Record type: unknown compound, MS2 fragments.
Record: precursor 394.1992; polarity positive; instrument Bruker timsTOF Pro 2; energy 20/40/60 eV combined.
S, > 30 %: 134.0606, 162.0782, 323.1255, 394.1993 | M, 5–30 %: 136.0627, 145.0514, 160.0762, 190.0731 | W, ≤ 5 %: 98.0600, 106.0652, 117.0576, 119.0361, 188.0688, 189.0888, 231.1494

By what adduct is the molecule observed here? [M+H]+
Annotated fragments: 323.1255 C16H15N6O2+, 190.0731 C8H8N5O+, 162.0782 C7H8N5+, 136.0627 C5H6N5+, 134.0606 C8H8NO+
What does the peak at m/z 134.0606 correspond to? C8H8NO+
Candidate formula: C20H23N7O2
Degree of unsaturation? 13
What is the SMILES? n1(C(C)C(=O)Nc2ccc(C(=O)N3CCCC3)cc2C)cnc2c(N)ncnc21
